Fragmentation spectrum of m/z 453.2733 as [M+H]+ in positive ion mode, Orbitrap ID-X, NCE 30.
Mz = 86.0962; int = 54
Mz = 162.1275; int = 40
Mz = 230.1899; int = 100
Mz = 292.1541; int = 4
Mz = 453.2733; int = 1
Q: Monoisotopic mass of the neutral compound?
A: 452.2675
Q: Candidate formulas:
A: C20H38F6N2S (+0.1 ppm), C20H33FN8O3 (+0.1 ppm), C27H39ClF2O (+0.6 ppm), C27H36N2O4 (-3.3 ppm); 44 CHNOPSFCl formulas within 5 ppm
Q: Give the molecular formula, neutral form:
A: C27H36N2O4
Q: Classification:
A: Phenylpiperidines
Q: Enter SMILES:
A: CCOc1cc(CC(=O)NC(CC(C)C)c2ccccc2N2CCCCC2)ccc1C(=O)O
Q: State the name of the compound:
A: Repaglinide
Q: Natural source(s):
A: Salvia regla
